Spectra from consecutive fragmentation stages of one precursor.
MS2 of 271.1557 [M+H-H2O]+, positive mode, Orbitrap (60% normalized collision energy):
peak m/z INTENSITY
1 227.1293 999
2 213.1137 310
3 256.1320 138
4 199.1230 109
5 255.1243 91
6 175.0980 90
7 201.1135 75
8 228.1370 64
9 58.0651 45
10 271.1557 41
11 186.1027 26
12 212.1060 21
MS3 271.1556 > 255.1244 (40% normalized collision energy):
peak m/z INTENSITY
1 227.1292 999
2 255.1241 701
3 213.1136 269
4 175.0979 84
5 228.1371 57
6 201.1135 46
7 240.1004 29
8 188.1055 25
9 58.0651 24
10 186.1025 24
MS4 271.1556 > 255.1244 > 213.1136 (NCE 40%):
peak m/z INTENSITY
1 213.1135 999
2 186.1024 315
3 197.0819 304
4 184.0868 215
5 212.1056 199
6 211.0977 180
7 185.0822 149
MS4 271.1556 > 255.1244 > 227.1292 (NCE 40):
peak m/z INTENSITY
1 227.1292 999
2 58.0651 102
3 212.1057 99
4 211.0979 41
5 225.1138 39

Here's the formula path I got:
C15H19N4O+ -(CH4)-> C14H15N4O+ -(C2H2O)-> C12H13N4+
C15H19N4O+ -(CH4)-> C14H15N4O+ -(CO)-> C13H15N4+
Q: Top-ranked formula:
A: C15H20N4O2
Q: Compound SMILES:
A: CNCCN(C)C(=O)c1cn[nH]c1-c1ccc(OC)cc1
